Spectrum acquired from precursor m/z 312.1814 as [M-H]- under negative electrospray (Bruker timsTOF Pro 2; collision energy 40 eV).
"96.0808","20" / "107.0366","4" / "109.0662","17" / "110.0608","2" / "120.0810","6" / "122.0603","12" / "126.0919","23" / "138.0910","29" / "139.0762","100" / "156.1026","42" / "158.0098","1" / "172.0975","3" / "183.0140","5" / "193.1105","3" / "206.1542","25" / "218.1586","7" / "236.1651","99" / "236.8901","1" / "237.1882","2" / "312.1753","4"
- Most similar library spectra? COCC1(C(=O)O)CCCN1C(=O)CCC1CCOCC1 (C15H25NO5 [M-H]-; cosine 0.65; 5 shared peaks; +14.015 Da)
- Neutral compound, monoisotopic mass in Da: 313.1889
- Formula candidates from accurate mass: C14H29F2NO2S (-0.1 ppm), C16H27NO5 (-0.8 ppm), C9H27N7O3S (-3.0 ppm), C17H31NS2 (-3.6 ppm); 17 CHNOPSFCl formulas within 10 ppm
- Molecular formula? C16H27NO5
- Product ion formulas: 236.1651 C14H22NO2-; 206.1542 C13H20NO-; 156.1026 C8H14NO2-; 139.0762 C8H11O2-; 138.0910 C8H12NO-
- Which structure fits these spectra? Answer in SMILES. COCC1(C(=O)O)CCN(C(=O)CCC2CCCCO2)CC1
